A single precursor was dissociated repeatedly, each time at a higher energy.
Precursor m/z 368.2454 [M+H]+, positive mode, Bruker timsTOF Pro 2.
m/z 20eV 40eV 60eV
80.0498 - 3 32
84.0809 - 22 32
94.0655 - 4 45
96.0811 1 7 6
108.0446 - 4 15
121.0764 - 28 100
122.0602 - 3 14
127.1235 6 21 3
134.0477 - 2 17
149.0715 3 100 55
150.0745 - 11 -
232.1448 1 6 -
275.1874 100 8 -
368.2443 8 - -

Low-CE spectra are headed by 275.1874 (C15H23N4O+); high-CE spectra are headed by 121.0764 (C7H9N2+).
FORMULA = C21H29N5O
SMILES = CN(C(=O)C1CC1c1cnn(C)c1)C1CCN(CCc2ccncc2)CC1
